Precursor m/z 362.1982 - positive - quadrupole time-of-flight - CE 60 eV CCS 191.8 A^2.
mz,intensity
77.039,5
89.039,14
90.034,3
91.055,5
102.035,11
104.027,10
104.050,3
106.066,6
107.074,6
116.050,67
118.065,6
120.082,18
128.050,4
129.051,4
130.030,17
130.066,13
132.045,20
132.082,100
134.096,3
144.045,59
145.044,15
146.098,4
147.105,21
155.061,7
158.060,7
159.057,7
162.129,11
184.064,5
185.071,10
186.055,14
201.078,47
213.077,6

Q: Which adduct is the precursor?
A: [M+H]+
Q: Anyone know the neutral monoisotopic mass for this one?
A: 361.1903
Q: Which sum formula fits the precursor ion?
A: C21H24N5O+
Q: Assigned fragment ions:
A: 201.078 C10H9N4O+; 186.055 C9H6N4O+; 147.105 C10H13N+; 132.082 C9H10N+; 130.066 C9H8N+; 120.082 C8H10N+; 116.050 C8H6N+; 89.039 C7H5+
Q: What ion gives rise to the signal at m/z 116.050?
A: C8H6N+
Q: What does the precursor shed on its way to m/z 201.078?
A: C11H15N
Q: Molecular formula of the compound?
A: C21H23N5O
Q: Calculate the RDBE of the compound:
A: 13
Q: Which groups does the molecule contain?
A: aniline nitrogen; benzene ring; pyrimidine
Q: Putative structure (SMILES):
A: CCC(C)c1ccccc1NCc1nnc2n(C)c(=O)c3ccccc3n12
